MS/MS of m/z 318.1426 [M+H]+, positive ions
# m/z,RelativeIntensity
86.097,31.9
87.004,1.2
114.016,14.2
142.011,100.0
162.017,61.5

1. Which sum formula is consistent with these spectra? C14H18F3N3O2
2. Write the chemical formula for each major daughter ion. 162.017 C6H3F3NO+; 86.097 C5H12N+
3. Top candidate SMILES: CC(NC(=O)c1c[nH]c(C(F)(F)F)c1)C(=O)N1CCCCC1
4. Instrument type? Bruker timsTOF Pro 2
5. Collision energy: 60 eV
6. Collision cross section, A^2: 172.4
